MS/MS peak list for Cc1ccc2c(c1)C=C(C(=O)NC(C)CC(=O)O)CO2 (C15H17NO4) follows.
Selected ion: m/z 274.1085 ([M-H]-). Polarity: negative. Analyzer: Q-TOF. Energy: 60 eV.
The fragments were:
89.040 (4, C7H5-), 107.052 (3, C7H7O-), 115.054 (5, C9H7-), 117.071 (31, C9H9-), 130.043 (42, C9H6O-), 143.050 (6, C10H7O-), 144.046 (2, C9H6NO-), 145.066 (100, C10H9O-)
Ion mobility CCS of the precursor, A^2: 172.4
